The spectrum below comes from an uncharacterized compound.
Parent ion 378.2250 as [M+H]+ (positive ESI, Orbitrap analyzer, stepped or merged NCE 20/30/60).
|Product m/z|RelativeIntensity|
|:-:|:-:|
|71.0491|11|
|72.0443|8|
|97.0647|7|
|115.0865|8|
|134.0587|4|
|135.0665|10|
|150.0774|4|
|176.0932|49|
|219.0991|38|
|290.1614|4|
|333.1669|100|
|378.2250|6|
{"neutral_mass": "377.2175", "precursor_ion": "C17H28N7O3+", "fragments": "333.1669 C15H21N6O3+; 219.0991 C9H11N6O+; 176.0932 C8H10N5+; 135.0665 C6H7N4+; 71.0491 C4H7O+", "neutral_losses": "C2H7N (dimethylamine or ethylamine) to 333.1669", "formula": "C17H27N7O3", "rdbe": "8", "groups": "alcohol; aniline nitrogen; urea; imidazole; pyrimidine", "smiles": "CN(C)C(=O)NCCN(C)c1ncnc2c1ncn2CC(O)C1CCCO1"}
